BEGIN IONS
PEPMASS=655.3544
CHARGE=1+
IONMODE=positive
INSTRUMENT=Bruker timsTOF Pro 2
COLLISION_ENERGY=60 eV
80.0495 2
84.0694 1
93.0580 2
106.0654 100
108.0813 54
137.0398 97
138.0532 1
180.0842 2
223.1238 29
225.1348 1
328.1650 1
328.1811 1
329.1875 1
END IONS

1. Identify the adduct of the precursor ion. [2M+H]+
2. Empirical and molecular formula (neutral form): C19H22FN3O
3. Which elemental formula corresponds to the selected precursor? C38H45F2N6O2+
4. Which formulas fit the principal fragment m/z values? 223.1238 C12H16FN2O+; 137.0398 C8H6FO+; 108.0813 C7H10N+; 106.0654 C7H8N+
5. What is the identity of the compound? 1-(4-fluoro-3-methylbenzoyl)-4-[1-(pyridin-3-yl)ethyl]piperazine
6. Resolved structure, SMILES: Cc1cc(C(=O)N2CCN(C(C)c3cccnc3)CC2)ccc1F
